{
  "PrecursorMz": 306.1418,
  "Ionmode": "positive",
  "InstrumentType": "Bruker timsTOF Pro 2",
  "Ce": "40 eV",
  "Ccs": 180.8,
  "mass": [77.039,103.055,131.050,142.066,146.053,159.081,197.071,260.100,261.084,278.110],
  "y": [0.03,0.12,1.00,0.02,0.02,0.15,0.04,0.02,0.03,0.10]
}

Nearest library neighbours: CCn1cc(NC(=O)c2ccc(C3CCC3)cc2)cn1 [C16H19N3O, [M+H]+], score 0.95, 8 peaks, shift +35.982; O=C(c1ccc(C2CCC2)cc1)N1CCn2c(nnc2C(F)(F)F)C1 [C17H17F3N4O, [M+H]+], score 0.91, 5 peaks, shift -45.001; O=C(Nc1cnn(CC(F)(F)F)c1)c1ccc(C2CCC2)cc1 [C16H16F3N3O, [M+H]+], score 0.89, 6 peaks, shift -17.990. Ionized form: [M+H]+. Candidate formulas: C16H17F2N3O (+1.8 ppm), C13H18F3N3O2 (-1.9 ppm), C11H23F3NO3P (-7.3 ppm), C11H20FN5O2S (+7.7 ppm), C9H22F2N3O4P (+9.6 ppm); 26 CHNOPSFCl formulas within 10 ppm. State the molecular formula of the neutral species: C16H17F2N3O. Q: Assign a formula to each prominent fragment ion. 278.110 C14H14F2N3O+, 261.084 C14H11F2N2O+, 197.071 C12H9N2O+, 159.081 C11H11O+, 131.050 C9H7O+, 103.055 C8H7+. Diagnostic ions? 77.039 = phenyl. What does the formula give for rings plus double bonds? 9. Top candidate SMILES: O=C(Nc1cnn(CC(F)F)c1)c1ccc(C2CCC2)cc1.
